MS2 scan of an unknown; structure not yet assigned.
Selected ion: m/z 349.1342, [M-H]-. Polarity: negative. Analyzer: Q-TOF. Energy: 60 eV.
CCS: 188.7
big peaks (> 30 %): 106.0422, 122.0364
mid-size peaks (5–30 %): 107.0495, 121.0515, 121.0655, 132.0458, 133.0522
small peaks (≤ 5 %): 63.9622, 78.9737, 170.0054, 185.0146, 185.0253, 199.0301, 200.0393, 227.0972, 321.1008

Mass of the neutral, [M-H]- basis: 349.1342 + 1.0073 = 350.1415 Da
Accurate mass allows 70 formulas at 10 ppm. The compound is C16H22N4O3S (+0.6 ppm, 8 rings plus double bonds).
Can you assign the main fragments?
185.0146 C5H5N4O2S-, loss of C11H16O
121.0655 C8H9O-, loss of C8H12N4O2S
121.0515 C5H5N4-, loss of C11H16O3S
107.0495 C7H7O-, loss of C9H14N4O2S
106.0422 C5H4N3-, loss of C11H17NO3S
Compound: COc1ccc(S(=O)(=O)NCc2nnc(C3CCC3)n2C)c(C)c1; Formula: C16H22N4O3S
